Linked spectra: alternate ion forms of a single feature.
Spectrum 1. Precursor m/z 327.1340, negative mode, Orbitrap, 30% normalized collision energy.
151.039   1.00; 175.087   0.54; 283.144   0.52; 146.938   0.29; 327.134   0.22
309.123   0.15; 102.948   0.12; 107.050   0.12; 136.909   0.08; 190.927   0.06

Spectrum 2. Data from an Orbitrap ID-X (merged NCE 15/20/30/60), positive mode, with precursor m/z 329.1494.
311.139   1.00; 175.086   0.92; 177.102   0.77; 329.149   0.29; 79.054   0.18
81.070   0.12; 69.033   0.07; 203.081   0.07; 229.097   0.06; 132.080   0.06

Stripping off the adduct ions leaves 328.1413 from 327.1340 as [M-H]-, 328.1421 from 329.1494 as [M+H]+.
Formula	C18H20N2O4
Fragments	from the [M+H]+ precursor, 311.139 C18H19N2O3+, 177.102 C10H13N2O+, 175.086 C10H11N2O+, 81.070 C6H9+, 79.054 C6H7+
Smiles	O=C(O)C1CC=CCC1C(=O)Nc1ccc(N2CCCC2=O)cc1
